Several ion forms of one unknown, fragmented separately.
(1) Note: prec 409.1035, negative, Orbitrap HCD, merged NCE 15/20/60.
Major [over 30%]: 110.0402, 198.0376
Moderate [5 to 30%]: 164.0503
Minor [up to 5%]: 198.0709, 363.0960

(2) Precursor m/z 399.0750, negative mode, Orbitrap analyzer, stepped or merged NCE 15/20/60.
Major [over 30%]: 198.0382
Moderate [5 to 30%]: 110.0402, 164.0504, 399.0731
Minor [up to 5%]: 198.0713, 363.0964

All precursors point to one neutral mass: 364.1053 from 409.1035 as [M+HCOO]-; 364.1056 from 399.0750 as [M+Cl]-.
{"formula": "C18H18F2N2O2S", "smiles": "O=C(CCSCCC(=O)Nc1cccc(F)c1)Nc1cccc(F)c1", "name": "3-{[3-(3-fluoroanilino)-3-oxopropyl]sulfanyl}-N-(3-fluorophenyl)propanamide"}
